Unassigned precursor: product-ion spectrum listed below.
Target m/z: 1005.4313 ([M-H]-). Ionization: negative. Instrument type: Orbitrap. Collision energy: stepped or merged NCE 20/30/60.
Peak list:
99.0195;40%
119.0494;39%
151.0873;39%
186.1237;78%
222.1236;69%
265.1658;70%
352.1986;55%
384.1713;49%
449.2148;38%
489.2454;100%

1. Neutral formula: C43H66N12O12S2
2. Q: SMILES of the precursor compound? CCC(C)C1NC(=O)C(Cc2ccc(O)cc2)NC(=O)C(N)CSSCC(C(=O)N2CCCC2C(=O)NC(CC(C)C)C(=O)NCC(N)=O)NC(=O)C(CC(N)=O)NC(=O)C(CCC(N)=O)NC1=O
3. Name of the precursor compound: oxystin
